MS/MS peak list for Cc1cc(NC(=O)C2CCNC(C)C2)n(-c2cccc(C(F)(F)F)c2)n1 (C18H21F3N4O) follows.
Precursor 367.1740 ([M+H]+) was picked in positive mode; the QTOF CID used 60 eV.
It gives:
>30%:
93.0578,98.0967 [C6H12N+],108.0811 [C7H10N+],126.0919 [C7H12NO+],132.0685,174.0527,181.0579,242.0901 [C11H11F3N3+]
